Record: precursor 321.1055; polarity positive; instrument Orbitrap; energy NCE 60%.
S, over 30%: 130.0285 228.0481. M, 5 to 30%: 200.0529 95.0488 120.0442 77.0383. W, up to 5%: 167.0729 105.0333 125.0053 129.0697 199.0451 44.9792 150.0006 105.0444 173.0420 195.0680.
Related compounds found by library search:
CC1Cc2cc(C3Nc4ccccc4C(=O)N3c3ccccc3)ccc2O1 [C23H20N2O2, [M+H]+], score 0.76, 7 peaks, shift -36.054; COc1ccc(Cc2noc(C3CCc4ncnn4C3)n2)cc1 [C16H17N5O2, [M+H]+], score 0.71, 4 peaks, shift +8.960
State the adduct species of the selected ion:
[M+H]+
What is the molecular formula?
C19H16N2OS
Formula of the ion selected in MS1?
C19H17N2OS+
Can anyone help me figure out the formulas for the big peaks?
228.0481 C13H10NOS+; 200.0529 C12H10NS+; 199.0451 C12H9NS+; 167.0729 C12H9N+; 130.0285 C8H4NO+; 120.0442 C7H6NO+; 105.0333 C7H5O+; 77.0383 C6H5+
Is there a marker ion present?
105.0333 = benzoyl; 77.0383 = phenyl
Functional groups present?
lactam, aniline nitrogen, benzene ring, thiophene
Annotated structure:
c1ccc(N2C(=O)c3ccccc3NC2c2ccc(C)s2)cc1
